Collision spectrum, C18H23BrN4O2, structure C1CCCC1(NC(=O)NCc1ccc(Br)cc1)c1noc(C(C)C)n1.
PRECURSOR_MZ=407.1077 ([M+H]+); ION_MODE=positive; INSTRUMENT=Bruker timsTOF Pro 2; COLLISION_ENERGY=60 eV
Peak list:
strong (>30%): 84.082 168.965 179.118
medium (5-30%): 90.047 109.077
